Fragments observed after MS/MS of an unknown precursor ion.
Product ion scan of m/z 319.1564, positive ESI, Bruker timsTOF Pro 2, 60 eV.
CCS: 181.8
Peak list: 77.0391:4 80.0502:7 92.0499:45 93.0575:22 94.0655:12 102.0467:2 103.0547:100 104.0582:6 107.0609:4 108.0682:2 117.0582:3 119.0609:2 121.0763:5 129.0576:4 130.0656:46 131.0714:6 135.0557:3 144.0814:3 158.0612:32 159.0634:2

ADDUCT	[M+H]+
NEUTRAL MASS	318.1481
PRECURSOR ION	C19H19N4O+
DIAGNOSTIC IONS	77.0391 = phenyl
FORMULA	C19H18N4O
GROUPS	amide, nitrile, benzene ring, pyridine, indole
SMILES	N(CCC#N)(Cc1cccnc1)C(=O)c1cc2ccc(C)cc2[nH]1
